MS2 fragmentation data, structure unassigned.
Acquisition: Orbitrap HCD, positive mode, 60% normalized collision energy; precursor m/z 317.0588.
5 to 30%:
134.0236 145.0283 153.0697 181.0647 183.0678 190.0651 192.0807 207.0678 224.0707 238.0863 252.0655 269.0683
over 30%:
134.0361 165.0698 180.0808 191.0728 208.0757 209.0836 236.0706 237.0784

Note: [M+H]+ assumed; M = 317.0588 - 1.0073 = 316.0515 Da.
Got 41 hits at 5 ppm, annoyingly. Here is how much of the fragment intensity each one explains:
C15H12N2O4S -0.8 ppm, 100%
C14H10FN4O2P -3.2 ppm, 95%
C15H10ClFN4O -3.8 ppm, 67%
best_formula=C15H12N2O4S ppm_error=-0.8 rdbe=11
Annotated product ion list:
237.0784 C15H11NO2+, loss of H2NO2S
236.0706 C15H10NO2+, loss of H3NO2S
209.0836 C14H11NO+, loss of CH2NO3S
208.0757 C14H10NO+, loss of CH3NO3S
191.0728 C14H9N+, loss of CH4NO4S
Product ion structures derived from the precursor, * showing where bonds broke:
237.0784 *c1ccc(Nc2cc(=O)oc3ccccc23)cc1
236.0706 *c1ccc(Nc2cc(=O)oc3ccccc23)cc1
Note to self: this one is c1ccc2oc(=O)cc(Nc3ccc(S(N)(=O)=O)cc3)c2c1, C15H12N2O4S.
